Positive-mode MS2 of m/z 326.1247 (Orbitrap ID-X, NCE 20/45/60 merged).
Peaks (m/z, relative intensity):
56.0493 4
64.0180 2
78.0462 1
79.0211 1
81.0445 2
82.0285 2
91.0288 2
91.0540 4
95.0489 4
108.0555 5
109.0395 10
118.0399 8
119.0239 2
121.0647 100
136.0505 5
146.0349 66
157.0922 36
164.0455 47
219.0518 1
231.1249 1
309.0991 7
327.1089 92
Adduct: [M+H]+
Formula: C16H15N5O3
Smiles: COc1ccc(CNC(=O)c2ccnc3c(C(N)=O)cnn23)cc1
